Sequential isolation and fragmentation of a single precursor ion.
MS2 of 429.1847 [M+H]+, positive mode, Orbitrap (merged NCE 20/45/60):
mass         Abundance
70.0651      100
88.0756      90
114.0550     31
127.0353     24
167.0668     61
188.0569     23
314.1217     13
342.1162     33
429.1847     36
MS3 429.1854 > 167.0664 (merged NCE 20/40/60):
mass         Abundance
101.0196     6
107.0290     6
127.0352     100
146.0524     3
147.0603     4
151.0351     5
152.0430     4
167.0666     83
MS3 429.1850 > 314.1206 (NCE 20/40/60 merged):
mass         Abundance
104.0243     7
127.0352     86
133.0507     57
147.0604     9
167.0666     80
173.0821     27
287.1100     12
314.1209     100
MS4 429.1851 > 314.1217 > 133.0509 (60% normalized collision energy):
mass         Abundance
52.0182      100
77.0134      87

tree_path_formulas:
C21H23F2N6O2+ -(C11H14N6O2)-> C10H9F2+
C21H23F2N6O2+ -(C5H9NO2)-> C16H14F2N5+ -(C10H9F2N)-> C6H5N4+
- State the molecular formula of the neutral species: C21H22F2N6O2
- Please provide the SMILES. O=C(Nc1cnn2ccc(N3CCCC3c3cc(F)ccc3F)nc12)N1CCC(O)C1
- What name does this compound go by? Larotrectinib
